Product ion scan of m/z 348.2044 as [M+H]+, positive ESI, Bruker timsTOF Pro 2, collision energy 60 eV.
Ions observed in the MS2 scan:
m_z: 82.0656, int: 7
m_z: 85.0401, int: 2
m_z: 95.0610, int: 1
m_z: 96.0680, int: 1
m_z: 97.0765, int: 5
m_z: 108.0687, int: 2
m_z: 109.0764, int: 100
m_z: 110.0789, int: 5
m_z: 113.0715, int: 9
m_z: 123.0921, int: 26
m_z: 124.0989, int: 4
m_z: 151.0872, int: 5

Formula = C17H25N5O3
Smiles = CCn1cc(OC2COCC2NC(=O)CCc2cnn(C)c2C)cn1
